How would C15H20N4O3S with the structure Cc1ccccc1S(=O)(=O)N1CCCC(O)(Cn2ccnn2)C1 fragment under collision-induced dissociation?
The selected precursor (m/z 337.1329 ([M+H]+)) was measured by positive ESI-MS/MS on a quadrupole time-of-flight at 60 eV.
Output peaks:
65.0390 72 C5H5+
68.0499 28 C4H6N+
70.0403 68 C2H4N3+
77.0390 25 C6H5+
82.0654 25 C5H8N+
91.0550 999 C7H7+
94.0654 60 C6H8N+
96.0814 65 C6H10N+
